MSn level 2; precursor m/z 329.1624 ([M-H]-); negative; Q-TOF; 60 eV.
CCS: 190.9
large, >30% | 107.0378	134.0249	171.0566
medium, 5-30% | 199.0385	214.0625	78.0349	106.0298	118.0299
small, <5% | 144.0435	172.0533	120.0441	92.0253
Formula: C17H22N4O3
Fragments: 214.0625 C11H8N3O2-; 171.0566 C10H7N2O-; 134.0249 C7H4NO2-; 106.0298 C6H4NO-; 78.0349 C5H4N-
Smiles: CC(C)CNC(=O)COc1ccc(NC(=O)c2cnn(C)c2)cc1
